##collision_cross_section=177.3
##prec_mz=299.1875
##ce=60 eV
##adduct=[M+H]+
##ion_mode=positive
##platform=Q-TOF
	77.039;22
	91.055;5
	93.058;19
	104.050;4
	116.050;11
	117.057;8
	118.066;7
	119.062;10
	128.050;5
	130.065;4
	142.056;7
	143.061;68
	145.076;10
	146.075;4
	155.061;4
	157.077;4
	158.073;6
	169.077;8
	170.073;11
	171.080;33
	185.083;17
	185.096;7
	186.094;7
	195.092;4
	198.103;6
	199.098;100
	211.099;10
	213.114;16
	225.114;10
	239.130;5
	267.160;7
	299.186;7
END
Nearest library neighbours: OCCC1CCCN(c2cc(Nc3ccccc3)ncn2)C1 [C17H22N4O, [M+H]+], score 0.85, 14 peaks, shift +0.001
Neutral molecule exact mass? 298.1794
What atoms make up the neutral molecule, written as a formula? C17H22N4O
Identify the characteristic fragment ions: 77.039 = phenyl
Propose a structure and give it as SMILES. OCC1CCCN(c2cc(Nc3ccccc3)ncn2)CC1
